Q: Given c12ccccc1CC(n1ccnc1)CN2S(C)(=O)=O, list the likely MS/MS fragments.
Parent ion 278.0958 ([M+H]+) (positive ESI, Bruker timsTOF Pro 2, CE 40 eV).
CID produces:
abundant: [130.066]
less abundant: [132.081, 169.077]
low abundance: [103.054]
CCS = 155.0
